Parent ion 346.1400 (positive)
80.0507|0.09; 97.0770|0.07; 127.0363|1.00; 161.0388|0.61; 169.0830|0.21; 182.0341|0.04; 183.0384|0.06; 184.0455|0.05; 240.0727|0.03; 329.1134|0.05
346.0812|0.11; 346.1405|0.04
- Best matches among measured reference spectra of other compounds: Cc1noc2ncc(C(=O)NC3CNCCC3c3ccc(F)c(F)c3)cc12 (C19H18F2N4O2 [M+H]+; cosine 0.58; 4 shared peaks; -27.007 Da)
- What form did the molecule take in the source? [M+NH4]+
- What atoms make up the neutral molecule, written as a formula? C15H18F2N2O2S
- Which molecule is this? 1-(1-cyanocyclopropyl)-N-[4-(3,4-difluorophenyl)butan-2-yl]methanesulfonamide
- Suggested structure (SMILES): CC(CCc1ccc(F)c(F)c1)NS(=O)(=O)CC1(C#N)CC1
- MS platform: Bruker timsTOF Pro 2
- Which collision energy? stepped 20/40/60 eV
- Collision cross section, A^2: 174.4
